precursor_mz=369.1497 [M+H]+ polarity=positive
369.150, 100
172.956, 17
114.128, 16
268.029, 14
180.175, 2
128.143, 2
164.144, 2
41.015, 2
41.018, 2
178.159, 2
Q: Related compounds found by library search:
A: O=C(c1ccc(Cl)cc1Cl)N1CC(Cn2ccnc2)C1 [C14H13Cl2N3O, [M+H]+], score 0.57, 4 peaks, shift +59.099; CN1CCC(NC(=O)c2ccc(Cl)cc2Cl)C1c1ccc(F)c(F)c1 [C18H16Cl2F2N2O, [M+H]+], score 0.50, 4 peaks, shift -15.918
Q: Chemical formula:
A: C19H26Cl2N2O
Q: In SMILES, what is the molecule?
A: CC(C)(C)CCN1CC2C(CNC(=O)c3cc(Cl)cc(Cl)c3)C2C1
Q: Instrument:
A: Orbitrap ID-X
Q: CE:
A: NCE 20%
